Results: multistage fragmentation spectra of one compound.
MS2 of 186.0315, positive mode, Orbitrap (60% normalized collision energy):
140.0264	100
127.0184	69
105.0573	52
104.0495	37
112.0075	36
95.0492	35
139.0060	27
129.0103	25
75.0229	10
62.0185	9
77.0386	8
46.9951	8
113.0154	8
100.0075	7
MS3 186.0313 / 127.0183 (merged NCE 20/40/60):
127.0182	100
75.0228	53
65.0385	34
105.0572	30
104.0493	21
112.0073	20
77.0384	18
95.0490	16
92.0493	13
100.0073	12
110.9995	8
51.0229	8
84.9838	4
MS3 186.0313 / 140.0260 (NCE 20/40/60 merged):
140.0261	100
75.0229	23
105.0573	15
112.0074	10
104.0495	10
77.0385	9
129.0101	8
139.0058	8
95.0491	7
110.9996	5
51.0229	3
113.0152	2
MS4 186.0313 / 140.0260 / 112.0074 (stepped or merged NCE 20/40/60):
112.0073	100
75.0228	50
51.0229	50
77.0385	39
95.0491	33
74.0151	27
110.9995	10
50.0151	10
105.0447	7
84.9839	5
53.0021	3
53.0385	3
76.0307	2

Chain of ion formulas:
C8H9ClNO2+, minus C2H3O2 gives C6H6ClN+
C8H9ClNO2+, minus CH2O2 gives C7H7ClN+, minus CH2N gives C6H5Cl+
{"adduct": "[M+H]+", "formula": "C8H8ClNO2", "smiles": "O=C(O)CNc1ccc(Cl)cc1"}
